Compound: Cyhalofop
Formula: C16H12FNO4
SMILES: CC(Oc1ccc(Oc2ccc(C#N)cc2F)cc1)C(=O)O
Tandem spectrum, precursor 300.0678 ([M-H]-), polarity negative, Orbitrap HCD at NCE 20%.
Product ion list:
228.046 100
208.040 19
120.026 3
